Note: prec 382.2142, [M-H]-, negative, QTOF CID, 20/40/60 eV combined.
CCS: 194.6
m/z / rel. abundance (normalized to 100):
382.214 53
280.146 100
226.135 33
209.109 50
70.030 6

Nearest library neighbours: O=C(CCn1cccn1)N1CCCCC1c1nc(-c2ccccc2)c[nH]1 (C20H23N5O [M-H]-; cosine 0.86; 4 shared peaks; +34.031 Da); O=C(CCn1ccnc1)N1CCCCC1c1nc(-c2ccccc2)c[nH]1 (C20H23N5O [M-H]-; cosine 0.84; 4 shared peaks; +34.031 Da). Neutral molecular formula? C22H29N3O3. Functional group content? amide; benzene ring; piperidine; imidazole. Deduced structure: O=C(CCOC1CCOCC1)N1CCCCC1c1nc(-c2ccccc2)c[nH]1.
